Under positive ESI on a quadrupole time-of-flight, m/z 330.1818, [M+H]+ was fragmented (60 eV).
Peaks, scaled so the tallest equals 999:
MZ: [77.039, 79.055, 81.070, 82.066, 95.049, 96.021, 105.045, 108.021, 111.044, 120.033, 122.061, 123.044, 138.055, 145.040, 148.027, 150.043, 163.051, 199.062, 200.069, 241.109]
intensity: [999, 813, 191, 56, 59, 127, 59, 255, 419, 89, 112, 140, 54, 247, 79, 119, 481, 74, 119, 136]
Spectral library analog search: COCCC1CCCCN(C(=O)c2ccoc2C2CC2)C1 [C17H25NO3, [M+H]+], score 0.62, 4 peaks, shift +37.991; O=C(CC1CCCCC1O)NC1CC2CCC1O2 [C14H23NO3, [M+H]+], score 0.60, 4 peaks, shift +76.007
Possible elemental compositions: C18H23N3O3 (+1.8 ppm), C11H20FN9O2 (+6.5 ppm), C13H29F2N3S2 (-7.8 ppm); 36 CHNOPSFCl formulas within 10 ppm
MolecularFormula: C18H23N3O3
Give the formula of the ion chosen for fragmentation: C18H24N3O3+
Give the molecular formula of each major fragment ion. 163.051 C8H7N2O2+; 145.040 C8H5N2O+; 81.070 C6H9+; 79.055 C6H7+; 77.039 C6H5+
Characteristic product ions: 77.039 = phenyl
Title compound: rac-(1R,2R,4S,5S)-4-[3-(3-methoxy-4-propoxyphenyl)-1,2,4-oxadiazol-5-yl]bicyclo[3.1.0]hexan-2-amine
Identify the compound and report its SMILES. CCCOc1ccc(-c2noc(C3CC(N)C4CC34)n2)cc1OC
